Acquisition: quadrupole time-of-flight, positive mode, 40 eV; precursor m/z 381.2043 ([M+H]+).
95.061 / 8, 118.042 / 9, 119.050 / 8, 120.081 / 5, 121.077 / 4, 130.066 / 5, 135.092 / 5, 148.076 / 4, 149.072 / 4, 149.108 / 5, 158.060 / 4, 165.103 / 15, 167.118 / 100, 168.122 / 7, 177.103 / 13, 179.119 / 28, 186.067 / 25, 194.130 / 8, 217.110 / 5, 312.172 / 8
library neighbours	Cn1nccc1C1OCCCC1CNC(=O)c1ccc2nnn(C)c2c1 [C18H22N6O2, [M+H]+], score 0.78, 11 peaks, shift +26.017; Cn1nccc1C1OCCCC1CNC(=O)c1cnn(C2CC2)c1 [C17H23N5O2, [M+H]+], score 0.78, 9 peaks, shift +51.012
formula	C20H24N6O2
fragments	312.172 C18H22N3O2+, 186.067 C10H8N3O+, 179.119 C10H15N2O+, 177.103 C10H13N2O+, 167.118 C9H15N2O+, 165.103 C9H13N2O+, 119.050 C8H7O+, 95.061 C5H7N2+
smiles	Cn1nccc1C1OCCCC1CNC(=O)c1ccc(Cn2ccnn2)cc1
